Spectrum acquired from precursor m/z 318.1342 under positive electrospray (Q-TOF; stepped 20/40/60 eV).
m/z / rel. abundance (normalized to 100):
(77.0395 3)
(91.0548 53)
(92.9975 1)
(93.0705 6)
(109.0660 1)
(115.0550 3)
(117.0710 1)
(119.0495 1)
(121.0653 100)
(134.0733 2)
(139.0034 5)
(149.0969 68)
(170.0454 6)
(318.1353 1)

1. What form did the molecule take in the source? [M+H]+
2. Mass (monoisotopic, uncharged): 317.1263
3. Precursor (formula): C17H20NO5+
4. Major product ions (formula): 170.0454 C7H8NO4+; 149.0969 C10H13O+; 121.0653 C8H9O+; 93.0705 C7H9+; 91.0548 C7H7+
5. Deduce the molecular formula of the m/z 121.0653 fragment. C8H9O+
6. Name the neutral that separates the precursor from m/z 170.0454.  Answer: C10H12O
7. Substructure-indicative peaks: 91.0548 = benzyl/tropylium; 77.0395 = phenyl
8. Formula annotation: C17H19NO5
9. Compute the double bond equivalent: 9
10. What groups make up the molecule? carboxylic acid, amide, methoxy, benzene ring, furan
11. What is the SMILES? COc1ccccc1CC(C)N(C)C(=O)c1cc(C(=O)O)co1
